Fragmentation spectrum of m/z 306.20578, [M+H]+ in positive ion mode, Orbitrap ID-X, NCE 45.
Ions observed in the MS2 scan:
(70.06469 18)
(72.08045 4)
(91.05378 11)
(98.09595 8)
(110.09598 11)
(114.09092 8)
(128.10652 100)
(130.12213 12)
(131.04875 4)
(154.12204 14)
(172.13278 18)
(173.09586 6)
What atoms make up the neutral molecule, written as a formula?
C18H27NO3
Elucidated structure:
C=CCc1ccccc1OCC(O)CN1CC(C)OC(C)C1
